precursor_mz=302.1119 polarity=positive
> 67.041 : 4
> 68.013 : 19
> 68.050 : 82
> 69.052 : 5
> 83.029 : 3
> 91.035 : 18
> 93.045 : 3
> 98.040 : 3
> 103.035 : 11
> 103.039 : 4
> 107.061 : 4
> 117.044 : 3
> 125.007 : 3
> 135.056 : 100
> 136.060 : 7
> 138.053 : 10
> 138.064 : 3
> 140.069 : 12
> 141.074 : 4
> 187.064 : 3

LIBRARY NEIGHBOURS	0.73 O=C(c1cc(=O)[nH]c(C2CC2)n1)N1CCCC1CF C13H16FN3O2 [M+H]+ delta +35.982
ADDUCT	[M+H]+
CANDIDATE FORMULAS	C8H20FN5O2S2 (+1.3 ppm), C13H14F3N3O2 (+2.7 ppm), C15H21ClFNS (-7.0 ppm); 36 CHNOPSFCl formulas within 10 ppm
FORMULA	C13H14F3N3O2
PRECURSOR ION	C13H15F3N3O2+
FRAGMENTS	140.069 C5H9F3N+; 138.053 C5H7F3N+; 103.035 C5H5F2+; 98.040 C5H5FN+; 91.035 C4H5F2+; 68.050 C4H6N+; 68.013 C3H2NO+; 67.041 C4H5N+
NAME	2-cyclopropyl-6-[(2S)-2-(trifluoromethyl)pyrrolidine-1-carbonyl]-3,4-dihydropyrimidin-4-one
SMILES	c1(=O)cc(C(=O)N2CCCC2C(F)(F)F)nc(C2CC2)[nH]1
INSTRUMENT	Bruker timsTOF Pro 2
COLLISION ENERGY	60 eV
CCS	165.7
